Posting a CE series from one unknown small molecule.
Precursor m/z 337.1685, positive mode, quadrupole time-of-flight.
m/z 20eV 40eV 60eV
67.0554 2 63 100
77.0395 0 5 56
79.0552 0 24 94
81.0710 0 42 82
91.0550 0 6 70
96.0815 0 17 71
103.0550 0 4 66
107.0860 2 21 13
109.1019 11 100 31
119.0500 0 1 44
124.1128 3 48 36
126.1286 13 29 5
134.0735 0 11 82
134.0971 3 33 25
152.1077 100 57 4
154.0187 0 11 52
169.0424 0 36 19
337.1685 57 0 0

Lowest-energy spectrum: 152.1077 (C9H14NO+) on top. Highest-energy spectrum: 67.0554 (C5H7+) on top.
adduct: [M+H]+
fragments: 169.0424 C9H10ClO+, 154.0187 C8H7ClO+, 152.1077 C9H14NO+, 134.0971 C9H12N+, 126.1286 C8H16N+, 124.1128 C8H14N+, 119.0500 C8H7O+, 109.1019 C8H13+
formula: C18H25ClN2O2
smiles: C1CCC12CCCN(C(=O)NCCc1ccc(Cl)c(OC)c1)C2
